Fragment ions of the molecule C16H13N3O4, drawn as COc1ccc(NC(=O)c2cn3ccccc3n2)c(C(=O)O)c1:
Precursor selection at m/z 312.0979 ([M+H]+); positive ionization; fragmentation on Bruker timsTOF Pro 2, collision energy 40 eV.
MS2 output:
90.034 | 4.7 C6H4N+ / 117.045 | 21.0 C7H5N2+ / 122.061 | 7.9 C7H8NO+ / 145.040 | 100.0 C8H5N2O+ / 150.056 | 5.3 C8H8NO2+ / 163.051 | 2.8 / 176.035 | 3.8 C9H6NO3+ / 251.070 | 10.4 / 279.065 | 6.1 C15H9N3O3+ / 294.088 | 9.2 C16H12N3O3+
CCS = 171.5
